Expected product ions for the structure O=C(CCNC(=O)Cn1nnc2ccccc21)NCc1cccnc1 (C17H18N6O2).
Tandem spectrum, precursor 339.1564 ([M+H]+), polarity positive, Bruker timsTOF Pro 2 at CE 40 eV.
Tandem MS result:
92.0500 [1.000], 149.0716 [0.552], 190.0981 [0.367], 163.0872 [0.293], 122.0606 [0.216], 104.0500 [0.137], 132.0450 [0.132], 133.0525 [0.127]
CCS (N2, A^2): 175.4
